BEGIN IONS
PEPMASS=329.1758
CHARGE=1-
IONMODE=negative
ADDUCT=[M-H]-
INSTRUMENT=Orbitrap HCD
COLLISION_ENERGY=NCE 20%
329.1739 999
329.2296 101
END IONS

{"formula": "C20H26O4"}
